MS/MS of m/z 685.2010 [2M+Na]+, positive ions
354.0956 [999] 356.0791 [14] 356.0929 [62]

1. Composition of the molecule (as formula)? C15H19F2NO3S
2. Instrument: Bruker timsTOF Pro 2
3. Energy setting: 20 eV
4. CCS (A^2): 252.1
